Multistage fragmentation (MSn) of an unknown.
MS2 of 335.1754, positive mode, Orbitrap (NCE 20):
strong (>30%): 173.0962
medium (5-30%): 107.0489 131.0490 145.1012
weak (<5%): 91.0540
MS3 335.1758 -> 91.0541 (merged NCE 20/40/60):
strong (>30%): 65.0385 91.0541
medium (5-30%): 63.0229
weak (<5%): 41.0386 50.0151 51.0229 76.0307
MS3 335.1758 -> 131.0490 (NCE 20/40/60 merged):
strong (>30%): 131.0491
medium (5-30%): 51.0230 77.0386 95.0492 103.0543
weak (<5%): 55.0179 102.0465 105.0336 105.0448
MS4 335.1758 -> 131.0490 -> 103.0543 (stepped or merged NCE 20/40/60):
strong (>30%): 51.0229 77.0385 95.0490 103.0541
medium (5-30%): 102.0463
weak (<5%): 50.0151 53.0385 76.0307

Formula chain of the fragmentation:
C21H23N2O2+ -(C14H16N2O2)-> C7H7+
C21H23N2O2+ -(C12H16N2O)-> C9H7O+ -(CO)-> C8H7+
Which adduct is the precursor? [M+H]+. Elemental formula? C21H22N2O2. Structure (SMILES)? N#Cc1ccc(OCCNC2CC3(CCC3)Oc3ccccc32)cc1.
